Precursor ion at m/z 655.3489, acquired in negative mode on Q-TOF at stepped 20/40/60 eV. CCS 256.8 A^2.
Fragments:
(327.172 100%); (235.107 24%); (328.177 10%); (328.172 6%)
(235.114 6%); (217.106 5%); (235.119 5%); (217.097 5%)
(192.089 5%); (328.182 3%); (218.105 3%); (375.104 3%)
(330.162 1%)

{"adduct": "[2M-H]-", "formula": "C19H24N2O3", "fragments": "327.172 C19H23N2O3-; 235.107 C12H15N2O3-; 217.097 C12H13N2O2-", "groups": "amide, alcohol, benzene ring, pyridine", "smiles": "CC(C)c1cc(C(=O)N(C)CC(O)Cc2ccccc2)cc(O)n1"}
